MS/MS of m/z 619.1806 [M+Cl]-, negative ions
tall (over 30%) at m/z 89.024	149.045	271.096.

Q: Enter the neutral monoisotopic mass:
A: 584.2105
Q: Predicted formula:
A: C27H36O14
Q: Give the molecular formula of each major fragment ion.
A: 149.045 C5H9O5-, 89.024 C3H5O3-
Q: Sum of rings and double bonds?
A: 10
Q: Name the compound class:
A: Organoheterocyclic compounds / Benzopyrans
Q: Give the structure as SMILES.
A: COc1c2c(cc3oc(C)cc(=O)c13)OC(C(C)(C)OC1OC(COC3OCC(O)(CO)C3O)C(O)C(O)C1O)C2
Q: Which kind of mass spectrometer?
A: Orbitrap ID-X
Q: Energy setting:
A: NCE 30
